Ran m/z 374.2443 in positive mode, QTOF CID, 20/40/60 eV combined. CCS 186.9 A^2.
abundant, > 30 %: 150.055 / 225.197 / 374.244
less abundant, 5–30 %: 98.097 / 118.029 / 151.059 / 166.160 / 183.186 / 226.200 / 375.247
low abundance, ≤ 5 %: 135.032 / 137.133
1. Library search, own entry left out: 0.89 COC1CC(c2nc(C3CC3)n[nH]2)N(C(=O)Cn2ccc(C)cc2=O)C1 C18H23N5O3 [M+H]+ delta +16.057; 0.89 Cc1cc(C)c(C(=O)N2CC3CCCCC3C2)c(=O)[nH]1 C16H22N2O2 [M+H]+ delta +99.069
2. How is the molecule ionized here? [M+H]+
3. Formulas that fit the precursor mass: C16H34F3N3OS (-1.2 ppm), C21H31N3O3 (+1.3 ppm), C16H32ClN7O (+3.6 ppm), C20H36ClNO3 (-3.6 ppm), C17H35N5S2 (+9.7 ppm); 29 CHNOPSFCl formulas within 10 ppm
4. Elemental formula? C21H31N3O3
5. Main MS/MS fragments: 225.197 C13H25N2O+, 183.186 C11H23N2+, 166.160 C11H20N+, 150.055 C8H8NO2+, 137.133 C10H17+, 135.032 C7H5NO2+, 118.029 C7H4NO+, 98.097 C6H12N+
6. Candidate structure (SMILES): COc1ccc(CC(=O)N2CCC(C3CCCCCN3C(C)=O)CC2)nc1
7. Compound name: 1-[4-(1-acetylazepan-2-yl)piperidin-1-yl]-2-(5-methoxypyridin-2-yl)ethan-1-one
